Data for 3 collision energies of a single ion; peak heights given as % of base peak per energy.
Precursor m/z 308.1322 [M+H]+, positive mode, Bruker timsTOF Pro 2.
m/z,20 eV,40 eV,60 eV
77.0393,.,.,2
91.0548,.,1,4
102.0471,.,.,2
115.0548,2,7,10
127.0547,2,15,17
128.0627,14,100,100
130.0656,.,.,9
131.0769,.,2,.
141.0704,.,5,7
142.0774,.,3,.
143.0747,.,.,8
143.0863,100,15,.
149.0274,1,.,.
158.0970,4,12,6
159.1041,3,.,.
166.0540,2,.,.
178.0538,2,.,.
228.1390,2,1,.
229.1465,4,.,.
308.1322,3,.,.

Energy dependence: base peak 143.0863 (C11H11+) at low CE -> 128.0627 (C10H8+) at high CE.
1. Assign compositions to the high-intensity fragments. 158.0970 C11H12N+, 143.0863 C11H11+, 128.0627 C10H8+, 127.0547 C10H7+
2. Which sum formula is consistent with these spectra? C16H21NO3S
3. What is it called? 1-{2',3'-dihydro-1'H-spiro[cyclopropane-1,4'-isoquinolin]-2'-yl}-2-methanesulfonyl-2-methylpropan-1-one
4. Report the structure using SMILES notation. CC(C)(C(=O)N1Cc2ccccc2C2(CC2)C1)S(C)(=O)=O
